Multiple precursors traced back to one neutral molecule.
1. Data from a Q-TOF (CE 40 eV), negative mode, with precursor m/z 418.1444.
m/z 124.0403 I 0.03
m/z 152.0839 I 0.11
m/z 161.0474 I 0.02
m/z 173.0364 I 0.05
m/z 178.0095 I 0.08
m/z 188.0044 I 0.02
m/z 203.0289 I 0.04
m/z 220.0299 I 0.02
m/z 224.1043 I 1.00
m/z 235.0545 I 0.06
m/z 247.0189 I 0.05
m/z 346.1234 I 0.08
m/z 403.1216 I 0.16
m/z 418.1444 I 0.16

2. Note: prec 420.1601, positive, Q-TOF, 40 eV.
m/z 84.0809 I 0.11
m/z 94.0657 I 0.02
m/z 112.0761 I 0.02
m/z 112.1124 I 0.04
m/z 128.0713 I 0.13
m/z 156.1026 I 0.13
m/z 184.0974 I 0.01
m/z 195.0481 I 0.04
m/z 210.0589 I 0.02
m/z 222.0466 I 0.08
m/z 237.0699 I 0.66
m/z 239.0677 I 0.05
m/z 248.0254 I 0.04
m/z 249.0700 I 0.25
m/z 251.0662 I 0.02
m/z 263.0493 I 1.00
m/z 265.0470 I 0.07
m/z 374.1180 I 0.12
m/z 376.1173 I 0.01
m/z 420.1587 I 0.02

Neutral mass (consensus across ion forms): 419.1517 from 418.1444 as [M-H]-, 419.1528 from 420.1601 as [M+H]+
{"formula": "C20H25N3O5S", "fragments": "from the [M-H]- precursor, 403.1216 C19H21N3O5S-, 346.1234 C17H20N3O3S-, 235.0545 C11H11N2O2S-, 203.0289 C10H7N2OS-, 124.0403 C6H6NO2-", "smiles": "CCOC(=O)N1CCCC(C(=O)Nc2nc(-c3ccc(OC)cc3OC)cs2)C1"}
